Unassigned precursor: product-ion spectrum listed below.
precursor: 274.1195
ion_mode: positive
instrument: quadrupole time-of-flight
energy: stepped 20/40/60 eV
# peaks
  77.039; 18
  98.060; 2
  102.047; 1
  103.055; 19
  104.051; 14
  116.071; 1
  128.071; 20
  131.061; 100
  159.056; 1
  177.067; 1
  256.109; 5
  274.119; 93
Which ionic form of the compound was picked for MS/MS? [M+H]+. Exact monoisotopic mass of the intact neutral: 273.1113. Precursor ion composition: C14H16N3O3+. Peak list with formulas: 256.109 C14H14N3O2+, 131.061 C8H7N2+, 128.071 C6H10NO2+, 104.051 C7H6N+, 77.039 C6H5+. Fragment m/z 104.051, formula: C7H6N+. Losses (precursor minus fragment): H2O (water) to 256.109. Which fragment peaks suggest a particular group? 77.039 = phenyl. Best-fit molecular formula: C14H15N3O3. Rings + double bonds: 9. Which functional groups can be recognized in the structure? carboxylic acid; amide; benzene ring; pyrrolidine; pyrazole. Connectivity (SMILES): O=C(O)C1CCN(C(=O)Cn2ncc3ccccc32)C1.
